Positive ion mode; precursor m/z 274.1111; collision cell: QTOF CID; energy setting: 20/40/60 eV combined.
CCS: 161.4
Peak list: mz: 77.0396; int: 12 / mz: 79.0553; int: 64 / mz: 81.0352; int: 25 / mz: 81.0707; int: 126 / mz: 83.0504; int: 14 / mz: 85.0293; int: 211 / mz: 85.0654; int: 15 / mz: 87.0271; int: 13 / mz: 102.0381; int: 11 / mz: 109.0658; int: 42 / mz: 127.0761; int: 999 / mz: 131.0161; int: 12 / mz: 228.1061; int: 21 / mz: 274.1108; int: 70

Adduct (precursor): [M+H]+
Give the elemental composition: C12H19NO4S
What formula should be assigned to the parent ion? C12H20NO4S+
Which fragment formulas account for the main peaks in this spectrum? 127.0761 C7H11O2+; 109.0658 C7H9O+; 85.0293 C4H5O2+; 81.0707 C6H9+; 79.0553 C6H7+
How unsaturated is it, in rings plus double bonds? 4
Top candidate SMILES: O=C(CCC1CCCO1)NC1(C(=O)O)CCSC1
